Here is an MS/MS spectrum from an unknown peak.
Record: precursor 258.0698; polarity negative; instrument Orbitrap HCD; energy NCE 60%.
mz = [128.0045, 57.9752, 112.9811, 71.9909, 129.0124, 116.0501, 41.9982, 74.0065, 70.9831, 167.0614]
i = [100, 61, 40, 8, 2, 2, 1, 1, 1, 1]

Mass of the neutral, [M-H]- basis: 258.0698 + 1.0073 = 259.0771 Da
Against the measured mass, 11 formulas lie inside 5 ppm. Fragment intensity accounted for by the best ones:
C11H15FNO3P -1.1 ppm, 67%
C13H13N3OS -3.3 ppm, 100%
C5H15ClFN7S -4.4 ppm, 99%
Peak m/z 41.9982 is consistent with CNO-, a subformula of C13H13N3OS but not of C5H15ClFN7S.
C13H13N3OS explains the most fragment signal, so it is taken as the formula (-3.3 ppm, 9 rings plus double bonds).
What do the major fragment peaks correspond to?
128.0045 C4H4N2OS-, loss of C9H8N
112.9811 C3HN2OS-, loss of C10H11N
71.9909 C2H2NS-, loss of C11H10N2O
57.9752 CNS-, loss of C12H12N2O
Top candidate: Necrostatin-1, C13H13N3OS, SMILES c12ccccc1c(CC1NC(=S)N(C)C1=O)c[nH]2
